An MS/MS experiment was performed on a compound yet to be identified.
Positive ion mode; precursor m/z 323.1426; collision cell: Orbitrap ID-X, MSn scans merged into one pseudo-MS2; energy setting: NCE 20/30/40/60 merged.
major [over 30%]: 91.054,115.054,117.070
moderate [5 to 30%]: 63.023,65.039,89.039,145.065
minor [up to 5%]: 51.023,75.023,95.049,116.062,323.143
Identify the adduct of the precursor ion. [M+H]+
For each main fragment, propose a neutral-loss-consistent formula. 145.065 C10H9O+; 117.070 C9H9+; 115.054 C9H7+; 91.054 C7H7+; 89.039 C7H5+
Which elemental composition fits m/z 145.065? C10H9O+
Which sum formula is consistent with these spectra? C16H22N2O3S
Rings/DBs: 7
List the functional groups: amide, sulfonamide, benzene ring, piperazine
Output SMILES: CCS(=O)(=O)N1CCN(C(=O)C2(c3ccccc3)CC2)CC1
